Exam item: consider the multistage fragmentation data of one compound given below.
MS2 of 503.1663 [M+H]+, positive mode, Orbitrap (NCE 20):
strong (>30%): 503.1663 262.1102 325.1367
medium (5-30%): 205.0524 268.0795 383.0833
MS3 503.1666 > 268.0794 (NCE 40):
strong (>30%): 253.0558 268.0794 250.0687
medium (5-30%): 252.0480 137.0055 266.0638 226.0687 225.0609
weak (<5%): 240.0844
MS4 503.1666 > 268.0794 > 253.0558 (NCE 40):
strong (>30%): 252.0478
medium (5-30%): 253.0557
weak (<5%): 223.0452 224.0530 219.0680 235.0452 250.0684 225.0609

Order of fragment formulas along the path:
C28H28ClN4OS+ -(C12H14ClN3)-> C16H14NOS+ -(CH3)-> C15H11NOS+
1. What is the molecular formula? C28H27ClN4OS
2. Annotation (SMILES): Cc1ccc(NCCN(C)CCNc2ccnc3cc(Cl)ccc23)c2c(=O)c3ccccc3sc12
